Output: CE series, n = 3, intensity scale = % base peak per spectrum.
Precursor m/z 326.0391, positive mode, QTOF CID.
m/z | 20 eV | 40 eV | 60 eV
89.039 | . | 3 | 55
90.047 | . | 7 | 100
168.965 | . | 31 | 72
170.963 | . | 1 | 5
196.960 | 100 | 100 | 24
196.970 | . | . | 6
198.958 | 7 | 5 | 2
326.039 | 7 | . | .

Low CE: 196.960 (C8H6BrO+) most intense. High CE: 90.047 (C7H6+) most intense.
adduct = [M+H]+
formula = C14H16BrNO3
smiles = O=C(O)CN(CC1CC1)C(=O)c1ccc(C)cc1Br
